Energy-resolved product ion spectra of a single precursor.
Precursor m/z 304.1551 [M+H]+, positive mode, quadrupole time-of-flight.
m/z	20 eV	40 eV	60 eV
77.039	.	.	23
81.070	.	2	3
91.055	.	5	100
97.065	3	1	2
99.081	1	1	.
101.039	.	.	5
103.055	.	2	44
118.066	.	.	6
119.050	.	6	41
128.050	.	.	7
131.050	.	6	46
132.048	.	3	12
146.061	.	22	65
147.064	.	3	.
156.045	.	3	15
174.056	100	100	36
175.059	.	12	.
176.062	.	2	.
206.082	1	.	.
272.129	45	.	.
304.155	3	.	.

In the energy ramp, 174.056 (C10H8NO2+) starts as the base peak and 91.055 (C7H7+) ends as it.
Q: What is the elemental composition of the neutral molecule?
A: C17H21NO4
Q: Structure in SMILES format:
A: COCc1c(C(=O)NC2(C)CCOCC2)oc2ccccc12
